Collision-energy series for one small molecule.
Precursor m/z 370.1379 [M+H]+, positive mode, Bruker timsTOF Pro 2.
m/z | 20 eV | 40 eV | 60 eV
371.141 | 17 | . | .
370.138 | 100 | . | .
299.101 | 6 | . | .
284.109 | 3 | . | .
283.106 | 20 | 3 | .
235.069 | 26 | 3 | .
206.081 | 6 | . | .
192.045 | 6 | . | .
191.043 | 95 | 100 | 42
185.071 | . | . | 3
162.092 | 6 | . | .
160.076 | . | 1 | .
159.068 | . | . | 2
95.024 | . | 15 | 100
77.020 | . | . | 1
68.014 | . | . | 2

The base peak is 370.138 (C17H19F3N3O3+) when the collision energy is low and 95.024 (C4H3N2O+) when it is high.
1. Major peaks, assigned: 235.069 C9H10F3N2O2+; 191.043 C7H6F3N2O+; 95.024 C4H3N2O+
2. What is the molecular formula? C17H18F3N3O3
3. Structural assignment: O=C(c1cnn(CCC(F)(F)F)c1)N1CCOC(c2cccc(O)c2)C1
